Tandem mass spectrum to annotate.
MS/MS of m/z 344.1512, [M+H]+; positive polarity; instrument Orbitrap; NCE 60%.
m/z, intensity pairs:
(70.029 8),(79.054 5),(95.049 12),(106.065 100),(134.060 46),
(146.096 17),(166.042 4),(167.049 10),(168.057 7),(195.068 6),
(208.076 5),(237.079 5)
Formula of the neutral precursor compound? C19H22ClN3O. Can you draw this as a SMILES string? Cc1ccc(N2CCN(C(=O)N(C)c3ccccc3)CC2)cc1Cl.
